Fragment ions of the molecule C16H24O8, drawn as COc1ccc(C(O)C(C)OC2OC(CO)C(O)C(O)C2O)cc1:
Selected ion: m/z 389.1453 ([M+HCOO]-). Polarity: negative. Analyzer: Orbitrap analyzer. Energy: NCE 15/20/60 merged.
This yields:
389.143;11
343.137;76
161.046;21 [C6H9O5-]
113.024;5 [C5H5O3-]
101.024;9 [C4H5O3-]
71.014;7 [C3H3O2-]
59.014;9 [C2H3O2-]
44.998;100 [CHO2-]
